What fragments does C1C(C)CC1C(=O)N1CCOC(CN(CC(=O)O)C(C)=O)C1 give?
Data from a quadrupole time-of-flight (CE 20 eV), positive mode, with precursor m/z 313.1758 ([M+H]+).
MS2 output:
98.0602 4
100.0764 7
114.0552 6
158.1181 2
171.1133 28
175.1083 12
182.1182 5
194.1187 3
196.1342 6
199.1085 26
217.1190 64
225.1609 19
267.1711 7
271.1662 100
295.1656 8
313.1765 58
CCS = 171.3
